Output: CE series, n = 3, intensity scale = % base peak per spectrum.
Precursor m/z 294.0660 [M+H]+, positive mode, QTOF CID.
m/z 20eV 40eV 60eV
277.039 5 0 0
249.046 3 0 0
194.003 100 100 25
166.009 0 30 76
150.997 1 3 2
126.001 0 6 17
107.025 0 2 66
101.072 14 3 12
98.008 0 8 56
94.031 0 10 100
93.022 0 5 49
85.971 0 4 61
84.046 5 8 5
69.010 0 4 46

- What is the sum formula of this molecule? C11H11N5O3S
- Assigned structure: NC(=O)C1(NC(=O)Nc2nnc(-c3ccco3)s2)CC1
- Title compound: 1-({[5-(furan-2-yl)-1,3,4-thiadiazol-2-yl]carbamoyl}amino)cyclopropane-1-carboxamide
